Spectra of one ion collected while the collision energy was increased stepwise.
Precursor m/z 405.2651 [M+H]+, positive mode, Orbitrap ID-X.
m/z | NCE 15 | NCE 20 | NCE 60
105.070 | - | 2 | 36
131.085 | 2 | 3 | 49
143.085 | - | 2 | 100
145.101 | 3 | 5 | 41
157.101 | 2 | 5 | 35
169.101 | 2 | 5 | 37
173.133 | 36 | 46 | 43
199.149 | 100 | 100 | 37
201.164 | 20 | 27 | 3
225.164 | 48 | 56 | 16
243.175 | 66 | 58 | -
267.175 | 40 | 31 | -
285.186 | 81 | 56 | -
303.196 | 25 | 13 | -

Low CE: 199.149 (C15H19+) most intense. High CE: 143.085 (C11H11+) most intense.
1. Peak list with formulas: 303.196 C19H27O3+; 285.186 C19H25O2+; 267.175 C19H23O+; 243.175 C17H23O+; 225.164 C17H21+; 201.164 C15H21+; 199.149 C15H19+; 173.133 C13H17+
2. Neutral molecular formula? C24H36O5
3. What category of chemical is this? Delta valerolactones
4. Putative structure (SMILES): CCC(C)C(=O)OC1CC(C)C=C2C=CC(C)C(CCC3CC(O)CC(=O)O3)C21
5. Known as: lovastatin
6. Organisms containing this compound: Aspergillus terreus, Monascus ruber, Monascus purpureus, Monascus pilosus and others
